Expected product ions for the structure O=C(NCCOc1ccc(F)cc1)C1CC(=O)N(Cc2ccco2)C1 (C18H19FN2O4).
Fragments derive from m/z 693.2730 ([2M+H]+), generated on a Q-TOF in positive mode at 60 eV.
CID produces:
peakList = {81.0335: 100.0, 110.0597: 3.6, 126.0553: 12.3, 138.0554: 60.2, 155.0819: 21.7, 167.0816: 21.0, 279.1141: 16.3}
Collision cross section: 256.0
